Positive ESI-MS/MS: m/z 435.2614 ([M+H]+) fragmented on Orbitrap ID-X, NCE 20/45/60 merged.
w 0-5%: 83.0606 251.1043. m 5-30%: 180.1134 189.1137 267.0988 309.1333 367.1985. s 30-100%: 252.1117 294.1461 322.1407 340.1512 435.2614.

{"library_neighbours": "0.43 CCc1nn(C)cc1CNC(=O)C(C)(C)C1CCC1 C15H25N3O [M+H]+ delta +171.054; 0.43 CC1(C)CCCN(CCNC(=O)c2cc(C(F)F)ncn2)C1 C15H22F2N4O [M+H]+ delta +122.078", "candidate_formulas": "C23H30N8O (-0.3 ppm), C16H36F2N4O7 (-2.5 ppm), C12H32F2N10O5 (+3.7 ppm); 37 CHNOPSFCl formulas within 5 ppm", "formula": "C23H30N8O", "class": "Organoheterocyclic compounds > Diazinanes > Piperazines", "name": "Ribociclib", "smiles": "CN(C)C(=O)c1cc2cnc(Nc3ccc(N4CCNCC4)cn3)nc2n1C1CCCC1"}
